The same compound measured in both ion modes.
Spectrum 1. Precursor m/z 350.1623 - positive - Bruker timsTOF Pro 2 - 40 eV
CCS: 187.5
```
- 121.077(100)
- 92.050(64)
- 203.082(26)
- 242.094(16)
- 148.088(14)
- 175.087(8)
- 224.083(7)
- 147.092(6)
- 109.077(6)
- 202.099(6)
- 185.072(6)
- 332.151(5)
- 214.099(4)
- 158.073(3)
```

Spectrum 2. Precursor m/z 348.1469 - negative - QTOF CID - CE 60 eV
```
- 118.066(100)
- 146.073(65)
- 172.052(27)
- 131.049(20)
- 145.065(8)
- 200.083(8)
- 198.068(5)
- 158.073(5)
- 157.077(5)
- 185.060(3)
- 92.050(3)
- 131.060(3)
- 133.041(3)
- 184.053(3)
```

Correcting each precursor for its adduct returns 349.1550 from 350.1623 as [M+H]+; 349.1542 from 348.1469 as [M-H]-.
Formula: C19H19N5O2
Fragments: from the [M+H]+ precursor, 242.094 C13H12N3O2+, 203.082 C11H11N2O2+, 148.088 C8H10N3+, 121.077 C7H9N2+, 92.050 C6H6N+
Smiles: Cc1n[nH]c2cc(NC(=O)C3CC(=O)N(Cc4ccccn4)C3)ccc12
